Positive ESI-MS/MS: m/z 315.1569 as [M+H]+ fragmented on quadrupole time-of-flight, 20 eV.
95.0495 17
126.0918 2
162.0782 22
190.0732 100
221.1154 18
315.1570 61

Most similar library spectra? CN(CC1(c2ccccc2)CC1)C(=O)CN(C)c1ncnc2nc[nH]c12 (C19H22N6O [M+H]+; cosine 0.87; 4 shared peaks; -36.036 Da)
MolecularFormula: C15H18N6O2
Which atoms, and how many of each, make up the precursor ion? C15H19N6O2+
Assigned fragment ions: 221.1154 C9H13N6O+; 190.0732 C8H8N5O+; 162.0782 C7H8N5+; 95.0495 C6H7O+
What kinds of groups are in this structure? amide, furan, imidazole, pyrimidine
What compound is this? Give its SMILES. Cc1occc1CN(C)C(=O)CN(C)c1ncnc2nc[nH]c12
